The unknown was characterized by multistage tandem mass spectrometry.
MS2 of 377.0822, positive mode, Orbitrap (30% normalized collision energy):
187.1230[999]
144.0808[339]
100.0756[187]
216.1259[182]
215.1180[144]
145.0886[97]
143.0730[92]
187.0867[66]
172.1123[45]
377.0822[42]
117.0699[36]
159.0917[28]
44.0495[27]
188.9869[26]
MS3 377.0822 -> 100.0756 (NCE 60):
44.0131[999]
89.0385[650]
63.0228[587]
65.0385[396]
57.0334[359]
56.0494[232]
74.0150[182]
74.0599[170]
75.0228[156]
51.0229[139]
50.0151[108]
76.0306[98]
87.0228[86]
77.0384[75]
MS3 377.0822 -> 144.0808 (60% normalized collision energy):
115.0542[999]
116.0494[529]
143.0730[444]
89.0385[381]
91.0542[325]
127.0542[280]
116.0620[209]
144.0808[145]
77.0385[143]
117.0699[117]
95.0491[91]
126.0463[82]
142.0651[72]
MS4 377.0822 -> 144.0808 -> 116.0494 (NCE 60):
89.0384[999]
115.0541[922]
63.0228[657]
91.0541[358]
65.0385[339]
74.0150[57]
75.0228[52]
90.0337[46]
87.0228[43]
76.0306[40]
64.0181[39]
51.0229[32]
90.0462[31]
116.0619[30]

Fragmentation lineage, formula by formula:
C19H19Cl2N2O2+ -(C9H9Cl2NO2)-> C10H10N+ -(C2H4)-> C8H6N+
Q: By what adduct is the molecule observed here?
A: [M+H]+
Q: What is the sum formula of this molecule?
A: C19H18Cl2N2O2
Q: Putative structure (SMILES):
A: CC(Oc1ccc(Cl)cc1Cl)C(=O)NN=C1CCCc2ccccc21
